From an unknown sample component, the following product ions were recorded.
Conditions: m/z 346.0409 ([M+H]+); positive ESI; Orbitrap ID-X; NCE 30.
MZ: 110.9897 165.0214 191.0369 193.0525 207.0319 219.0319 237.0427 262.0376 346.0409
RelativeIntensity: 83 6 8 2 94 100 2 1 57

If [M+H]+ is correct, the neutral compound is 346.0409 - 1.0073 = 345.0336 Da.
Taking C16H12ClN3O2S from the 56 candidates at 5 ppm (-0.7 ppm error, RDBE 12).
So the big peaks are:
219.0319 C11H8ClN2O+, loss of C5H5NOS
207.0319 C10H8ClN2O+, loss of C6H5NOS
191.0369 C10H8ClN2+, loss of C6H5NO2S
165.0214 C8H6ClN2+, loss of C8H7NO2S
110.9897 C5H3OS+, loss of C11H10ClN3O
Substructure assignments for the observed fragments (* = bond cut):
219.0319 *CCc1nc2ccc(Cl)cn2c(=O)c1C*
110.9897 *C(=O)c1ccsc1
Note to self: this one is O=C(c1ccsc1)N1CCc2nc3ccc(Cl)cn3c(=O)c2C1, C16H12ClN3O2S.
